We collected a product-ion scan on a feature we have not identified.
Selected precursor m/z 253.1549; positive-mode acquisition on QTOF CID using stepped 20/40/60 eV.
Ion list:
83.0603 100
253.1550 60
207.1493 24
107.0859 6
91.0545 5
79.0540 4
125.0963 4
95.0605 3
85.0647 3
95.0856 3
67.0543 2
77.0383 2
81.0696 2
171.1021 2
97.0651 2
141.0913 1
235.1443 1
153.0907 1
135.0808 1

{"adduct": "[M+H]+", "formula": "C13H20N2O3", "smiles": "Cc1cnn(C(C)(CC2CCOCC2)C(=O)O)c1", "name": "2-methyl-2-(4-methyl-1H-pyrazol-1-yl)-3-(oxan-4-yl)propanoic acid"}
